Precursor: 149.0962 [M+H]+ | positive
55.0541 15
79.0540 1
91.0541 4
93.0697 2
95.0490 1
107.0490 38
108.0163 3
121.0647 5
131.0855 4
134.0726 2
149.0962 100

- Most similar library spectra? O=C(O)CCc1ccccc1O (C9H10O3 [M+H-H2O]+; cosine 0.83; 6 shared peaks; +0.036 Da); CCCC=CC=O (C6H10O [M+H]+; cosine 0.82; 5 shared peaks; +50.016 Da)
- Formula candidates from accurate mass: C10H12O (+0.7 ppm)
- Give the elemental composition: C10H12O
- Parent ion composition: C10H13O+
- Chemical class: Hydrocarbon derivatives > Tropones
- Structure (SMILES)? CC(C)c1cccc(=O)cc1
- Molecule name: Nezukone
- Where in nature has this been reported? Etlingera elatior, Alpinia zerumbet
- Instrument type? Orbitrap ID-X
- Which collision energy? NCE 20%
